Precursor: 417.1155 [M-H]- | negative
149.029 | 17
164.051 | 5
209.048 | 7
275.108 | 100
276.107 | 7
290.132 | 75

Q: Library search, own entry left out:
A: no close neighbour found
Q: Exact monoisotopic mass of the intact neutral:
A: 418.1208
Q: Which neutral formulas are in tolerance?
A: C15H20F2N6O4S (-1.7 ppm), C12H21F3N6O5S (-4.4 ppm), C20H20ClFN4O3 (+4.7 ppm), C13H26N2O11S (-7.1 ppm), C13H24ClFN4O8 (-9.3 ppm); 218 CHNOPSFCl formulas within 10 ppm
Q: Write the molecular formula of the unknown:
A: C20H20ClFN4O3
Q: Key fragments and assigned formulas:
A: 290.132 C15H17FN3O2-, 164.051 C9H7FNO-
Q: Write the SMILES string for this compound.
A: COc1ccc(F)c2[nH]c(C(=O)NC3CCN(C(=O)c4cc(Cl)c[nH]4)CC3)cc12
Q: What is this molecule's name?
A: N-[1-(4-chloro-1H-pyrrole-2-carbonyl)piperidin-4-yl]-7-fluoro-4-methoxy-1H-indole-2-carboxamide
Q: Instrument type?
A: Bruker timsTOF Pro 2
Q: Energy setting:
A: 40 eV
Q: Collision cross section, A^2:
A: 210.5
